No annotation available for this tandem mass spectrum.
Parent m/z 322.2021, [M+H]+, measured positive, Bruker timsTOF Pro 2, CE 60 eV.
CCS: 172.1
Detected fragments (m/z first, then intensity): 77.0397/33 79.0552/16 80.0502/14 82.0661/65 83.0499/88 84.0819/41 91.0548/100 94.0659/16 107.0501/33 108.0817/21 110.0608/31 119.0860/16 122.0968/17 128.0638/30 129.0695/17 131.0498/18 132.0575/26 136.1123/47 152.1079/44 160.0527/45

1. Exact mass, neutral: 321.1940
2. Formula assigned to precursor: C18H28NO4+
3. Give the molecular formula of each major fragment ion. 91.0548 C7H7+, 83.0499 C5H7O+, 82.0661 C5H8N+
4. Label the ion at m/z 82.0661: C5H8N+
5. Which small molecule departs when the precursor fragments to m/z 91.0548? C11H21NO4
6. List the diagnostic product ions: 77.0397 = phenyl
7. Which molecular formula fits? C18H27NO4
8. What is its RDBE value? 6
9. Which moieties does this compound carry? amide, alcohol, benzene ring, pyrrolidine
10. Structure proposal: C(Oc1ccccc1)(C(=O)N1CCC(COCC)C1)C(C)(C)O
